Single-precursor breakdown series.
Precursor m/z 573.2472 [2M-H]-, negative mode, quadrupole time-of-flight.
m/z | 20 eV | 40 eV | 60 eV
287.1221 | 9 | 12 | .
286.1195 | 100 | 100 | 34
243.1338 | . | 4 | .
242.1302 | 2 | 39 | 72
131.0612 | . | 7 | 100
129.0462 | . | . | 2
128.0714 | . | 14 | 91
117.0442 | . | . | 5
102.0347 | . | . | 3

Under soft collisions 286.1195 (C15H16N3O3-) leads; under hard collisions 131.0612 (C8H7N2-) leads.
FRAGMENTS	286.1195 C15H16N3O3-, 242.1302 C14H16N3O-, 131.0612 C8H7N2-, 128.0714 C6H10NO2-
FORMULA	C15H17N3O3
SMILES	CC1CN(C(=O)Cn2ncc3ccccc32)CC1C(=O)O
NAME	(3S,4S)-1-[2-(1H-indazol-1-yl)acetyl]-4-methylpyrrolidine-3-carboxylic acid
